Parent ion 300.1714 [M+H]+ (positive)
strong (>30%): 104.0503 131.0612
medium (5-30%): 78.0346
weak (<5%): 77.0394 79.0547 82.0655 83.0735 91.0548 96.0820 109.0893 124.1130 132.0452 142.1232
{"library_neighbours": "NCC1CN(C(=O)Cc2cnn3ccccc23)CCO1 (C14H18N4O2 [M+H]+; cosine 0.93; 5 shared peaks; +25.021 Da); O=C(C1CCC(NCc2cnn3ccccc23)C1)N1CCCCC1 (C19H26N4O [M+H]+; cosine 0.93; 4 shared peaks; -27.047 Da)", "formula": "C17H21N3O2", "smiles": "O=C(Cc1cnn2ccccc12)N1CCCC1C1CCCO1", "instrument": "Bruker timsTOF Pro 2", "collision_energy": "60 eV", "ccs": "167.1"}
